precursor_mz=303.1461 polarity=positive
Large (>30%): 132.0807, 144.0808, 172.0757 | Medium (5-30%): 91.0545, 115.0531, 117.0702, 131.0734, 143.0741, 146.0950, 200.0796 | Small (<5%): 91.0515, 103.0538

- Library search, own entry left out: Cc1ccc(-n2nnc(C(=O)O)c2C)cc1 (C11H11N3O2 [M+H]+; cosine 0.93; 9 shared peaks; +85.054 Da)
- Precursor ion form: [M+H]+
- What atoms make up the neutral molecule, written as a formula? C15H18N4O3
- Determine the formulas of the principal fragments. 91.0545 C7H7+
- What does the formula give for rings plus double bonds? 9
- Enter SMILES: Cc1cccc(-n2nnc(C(=O)NCC(C)C(=O)O)c2C)c1
- MS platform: Bruker timsTOF Pro 2
- Which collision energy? 40 eV
- CCS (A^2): 174.1
